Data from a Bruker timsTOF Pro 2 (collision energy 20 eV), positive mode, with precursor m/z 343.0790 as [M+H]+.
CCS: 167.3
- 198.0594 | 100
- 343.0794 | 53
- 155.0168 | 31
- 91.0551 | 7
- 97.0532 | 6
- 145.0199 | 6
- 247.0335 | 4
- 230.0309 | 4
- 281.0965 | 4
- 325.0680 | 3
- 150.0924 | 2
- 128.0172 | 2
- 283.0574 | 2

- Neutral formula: C14H18N2O4S2
- Going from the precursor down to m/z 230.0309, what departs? C5H7NO2
- What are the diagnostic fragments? 91.0551 = benzyl/tropylium
- Common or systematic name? N,N-dimethyl-3-{[(5-methyl-1,2-oxazol-3-yl)methanesulfinyl]methyl}benzene-1-sulfonamide
- Structure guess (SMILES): o1nc(CS(=O)Cc2cccc(S(=O)(=O)N(C)C)c2)cc1C
